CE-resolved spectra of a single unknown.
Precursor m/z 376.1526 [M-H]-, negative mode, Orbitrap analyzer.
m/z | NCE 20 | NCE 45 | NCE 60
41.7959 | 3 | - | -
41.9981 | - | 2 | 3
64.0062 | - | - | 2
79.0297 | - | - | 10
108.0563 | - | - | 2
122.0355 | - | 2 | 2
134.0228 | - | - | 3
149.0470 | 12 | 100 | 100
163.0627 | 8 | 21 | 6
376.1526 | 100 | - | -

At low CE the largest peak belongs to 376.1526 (C19H18N7O2-); by high CE, 149.0470 (C6H5N4O-) is largest.
Fragments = 163.0627 C7H7N4O-; 149.0470 C6H5N4O-
Formula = C19H19N7O2
Smiles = Cc1cc(NC(=O)Cn2cnc3c(cnn3C)c2=O)n(Cc2ccccc2)n1
Name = N-(1-benzyl-3-methyl-1H-pyrazol-5-yl)-2-{1-methyl-4-oxo-1H,4H,5H-pyrazolo[3,4-d]pyrimidin-5-yl}acetamide
